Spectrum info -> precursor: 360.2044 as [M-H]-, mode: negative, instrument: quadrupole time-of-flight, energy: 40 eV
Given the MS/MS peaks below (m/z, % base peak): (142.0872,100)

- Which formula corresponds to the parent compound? C18H27N5O3
- Resolved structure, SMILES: N1(C(=O)NCc2cc(C)nc(N3CCCC3)n2)CCCC(C)(C(=O)O)C1
